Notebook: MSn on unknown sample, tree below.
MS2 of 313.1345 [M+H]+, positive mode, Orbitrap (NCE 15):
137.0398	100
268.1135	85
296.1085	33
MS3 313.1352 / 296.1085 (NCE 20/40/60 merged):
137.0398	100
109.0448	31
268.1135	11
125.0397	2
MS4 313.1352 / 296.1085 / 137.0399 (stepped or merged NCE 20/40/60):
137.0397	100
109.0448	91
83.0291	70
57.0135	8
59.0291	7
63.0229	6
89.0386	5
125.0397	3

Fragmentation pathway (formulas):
C18H18FN2O2+, minus H3N gives C18H15FNO2+, minus C10H9NO gives C8H6FO+
{"formula": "C18H17FN2O2", "smiles": "Cc1cc(F)ccc1C(=O)N1Cc2ccccc2CC1C(N)=O"}
